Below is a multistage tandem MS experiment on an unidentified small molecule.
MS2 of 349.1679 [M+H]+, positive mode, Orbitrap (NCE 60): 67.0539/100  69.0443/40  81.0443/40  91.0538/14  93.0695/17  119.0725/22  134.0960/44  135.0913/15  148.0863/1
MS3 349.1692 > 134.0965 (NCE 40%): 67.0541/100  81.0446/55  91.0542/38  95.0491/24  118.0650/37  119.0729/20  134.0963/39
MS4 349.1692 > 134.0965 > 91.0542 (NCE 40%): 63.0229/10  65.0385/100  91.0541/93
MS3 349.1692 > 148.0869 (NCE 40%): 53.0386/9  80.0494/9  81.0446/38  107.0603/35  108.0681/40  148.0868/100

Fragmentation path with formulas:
C17H25N4O2S+ -(C8H13N3O2S)-> C9H12N+ -(C2H5N)-> C7H7+
C17H25N4O2S+ -(C9H15NO2S)-> C8H10N3+
- Determine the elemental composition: C17H24N4O2S
- Structure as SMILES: Cc1ccc(S(=O)(=O)NC2CC(Cn3cccn3)C2)cc1N(C)C
